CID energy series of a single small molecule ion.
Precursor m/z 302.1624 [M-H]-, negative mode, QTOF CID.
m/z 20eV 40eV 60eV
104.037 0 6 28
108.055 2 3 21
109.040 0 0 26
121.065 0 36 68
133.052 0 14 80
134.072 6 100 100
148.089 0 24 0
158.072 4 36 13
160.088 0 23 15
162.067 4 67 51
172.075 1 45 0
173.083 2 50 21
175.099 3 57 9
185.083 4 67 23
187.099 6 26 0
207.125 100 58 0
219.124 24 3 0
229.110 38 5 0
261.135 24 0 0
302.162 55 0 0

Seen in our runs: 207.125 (C10H15N4O-) tops the low-energy scan, 134.072 (C7H8N3-) tops the high-energy scan.
fragments: 261.135 C13H17N4O2-; 229.110 C12H13N4O-; 219.124 C11H15N4O-; 207.125 C10H15N4O-; 187.099 C10H11N4-; 185.083 C10H9N4-; 175.099 C9H11N4-; 173.083 C9H9N4-
formula: C15H21N5O2
smiles: COC1CC(c2nc(C3CC3)n[nH]2)N(Cc2cc(C)no2)C1
